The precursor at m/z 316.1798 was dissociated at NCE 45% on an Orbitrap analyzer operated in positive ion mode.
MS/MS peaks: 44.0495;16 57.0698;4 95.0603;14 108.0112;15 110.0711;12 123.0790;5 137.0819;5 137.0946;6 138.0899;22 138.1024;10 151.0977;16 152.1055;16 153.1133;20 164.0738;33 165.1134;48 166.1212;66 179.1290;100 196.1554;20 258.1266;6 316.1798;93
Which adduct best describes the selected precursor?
[M+H]+
Mass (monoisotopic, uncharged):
315.1729
Deduce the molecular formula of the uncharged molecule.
C13H25N5O2S
Functional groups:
sulfonamide, pyrimidine
Write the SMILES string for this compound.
CCCCS(=O)(=O)NCCNc1cc(NCC)nc(C)n1
